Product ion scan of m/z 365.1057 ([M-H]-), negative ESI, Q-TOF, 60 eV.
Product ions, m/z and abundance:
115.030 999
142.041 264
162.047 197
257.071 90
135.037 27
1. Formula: C19H15FN4O3
2. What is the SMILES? c1cccc2c1CN(C(=O)c1ccc(-n3cncn3)c(F)c1)C(C(=O)O)C2
